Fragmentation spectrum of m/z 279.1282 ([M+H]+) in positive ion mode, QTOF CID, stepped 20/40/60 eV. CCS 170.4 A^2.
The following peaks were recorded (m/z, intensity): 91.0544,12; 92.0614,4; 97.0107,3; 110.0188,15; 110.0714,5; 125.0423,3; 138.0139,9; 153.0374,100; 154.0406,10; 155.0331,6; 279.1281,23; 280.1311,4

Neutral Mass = 278.1201
Precursor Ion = C13H19N4OS+
Fragments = 153.0374 C8H9OS+; 110.0714 C5H8N3+; 110.0188 C6H6S+
Formula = C13H18N4OS
Rdbe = 7
Groups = amide, thiophene
Smiles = CCc1sc(C(=O)NCc2nnc(C)n2C)cc1C
